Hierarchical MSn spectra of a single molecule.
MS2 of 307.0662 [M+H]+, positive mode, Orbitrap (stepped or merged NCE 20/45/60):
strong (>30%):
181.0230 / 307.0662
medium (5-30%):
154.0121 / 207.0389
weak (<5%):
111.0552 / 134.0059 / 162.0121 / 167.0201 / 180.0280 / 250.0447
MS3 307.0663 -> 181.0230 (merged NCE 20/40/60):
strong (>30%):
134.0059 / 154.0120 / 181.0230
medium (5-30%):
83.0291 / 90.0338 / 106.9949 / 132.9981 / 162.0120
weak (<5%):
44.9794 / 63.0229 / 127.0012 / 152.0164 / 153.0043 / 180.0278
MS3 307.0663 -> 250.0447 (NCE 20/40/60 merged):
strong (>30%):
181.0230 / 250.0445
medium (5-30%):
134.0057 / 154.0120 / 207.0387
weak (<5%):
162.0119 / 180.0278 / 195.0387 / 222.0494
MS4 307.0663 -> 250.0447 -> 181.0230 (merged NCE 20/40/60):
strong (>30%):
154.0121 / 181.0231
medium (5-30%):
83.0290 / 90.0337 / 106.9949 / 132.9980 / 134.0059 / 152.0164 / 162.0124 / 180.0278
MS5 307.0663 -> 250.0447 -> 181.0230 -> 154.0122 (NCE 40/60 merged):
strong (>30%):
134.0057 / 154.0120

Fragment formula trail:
C13H12FN4O2S+ -(C5H6N2O2)-> C8H6FN2S+
C13H12FN4O2S+ -(C2H3NO)-> C11H9FN3OS+ -(C3H3NO)-> C8H6FN2S+ -(CHN)-> C7H5FNS+
{"formula": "C13H11FN4O2S", "smiles": "O=C1CNC(=O)N1C1CN(c2nc3c(F)cccc3s2)C1"}
